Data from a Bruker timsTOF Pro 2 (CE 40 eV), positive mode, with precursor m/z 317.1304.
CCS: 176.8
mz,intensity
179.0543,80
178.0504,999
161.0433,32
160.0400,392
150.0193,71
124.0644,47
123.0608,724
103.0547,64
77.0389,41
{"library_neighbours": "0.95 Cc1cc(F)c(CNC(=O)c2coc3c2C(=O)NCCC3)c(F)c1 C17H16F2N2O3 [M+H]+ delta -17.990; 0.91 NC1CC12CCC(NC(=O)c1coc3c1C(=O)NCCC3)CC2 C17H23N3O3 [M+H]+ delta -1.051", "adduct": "[M+H]+", "candidate_formulas": "C8H19F2N6O3P (+2.2 ppm), C17H17FN2O3 (+2.5 ppm), C15H22FO4P (-2.7 ppm), C13H21F4O2P (+5.0 ppm); 53 CHNOPSFCl formulas within 10 ppm", "formula": "C17H17FN2O3", "diagnostic_ions": "77.0389 = phenyl", "smiles": "Cc1ccc(CNC(=O)c2coc3c2C(=O)NCCC3)cc1F"}
